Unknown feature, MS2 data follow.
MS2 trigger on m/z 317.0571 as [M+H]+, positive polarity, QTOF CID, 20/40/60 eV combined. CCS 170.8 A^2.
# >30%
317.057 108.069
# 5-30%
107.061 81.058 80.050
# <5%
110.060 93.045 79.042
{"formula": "C13H11F3N2O2S", "smiles": "Cc1cnccc1NS(=O)(=O)c1ccc(C(F)(F)F)cc1", "name": "N-(3-methylpyridin-4-yl)-4-(trifluoromethyl)benzene-1-sulfonamide"}
